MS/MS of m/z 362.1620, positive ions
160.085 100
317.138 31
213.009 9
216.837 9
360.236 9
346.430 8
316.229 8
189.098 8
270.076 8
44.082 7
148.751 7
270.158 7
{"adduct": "[M+H]+", "neutral_mass": "361.1539", "candidate_formulas": "C17H28FNO2S2 (+0.5 ppm), C20H19N5O2 (+2.3 ppm), C17H23ClF3N3 (+4.1 ppm), C15H17F2N9 (-7.7 ppm), C9H25ClFN9OS (-7.8 ppm); 66 CHNOPSFCl formulas within 10 ppm", "formula": "C20H19N5O2", "smiles": "Cc1cccc(-n2cc(C(=O)N3Cc4ccccc4CC3C(N)=O)nn2)c1", "instrument": "Bruker timsTOF Pro 2", "collision_energy": "stepped 20/40/60 eV", "ccs": "268.8"}
